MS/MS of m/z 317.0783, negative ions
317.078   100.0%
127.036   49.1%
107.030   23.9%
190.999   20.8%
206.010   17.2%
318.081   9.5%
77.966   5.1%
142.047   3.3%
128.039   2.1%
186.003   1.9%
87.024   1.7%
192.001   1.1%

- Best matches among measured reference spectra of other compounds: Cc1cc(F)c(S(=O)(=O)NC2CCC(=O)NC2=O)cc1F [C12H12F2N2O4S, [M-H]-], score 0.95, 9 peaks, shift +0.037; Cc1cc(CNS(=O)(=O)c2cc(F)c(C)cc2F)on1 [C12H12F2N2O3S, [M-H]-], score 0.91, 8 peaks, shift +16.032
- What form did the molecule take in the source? [M-H]-
- Molecular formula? C13H16F2N2O3S
- In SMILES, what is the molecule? Cc1cc(F)c(S(=O)(=O)NC2CCCCNC2=O)cc1F
- MS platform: Bruker timsTOF Pro 2
- CE: stepped 20/40/60 eV
- CCS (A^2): 168.5
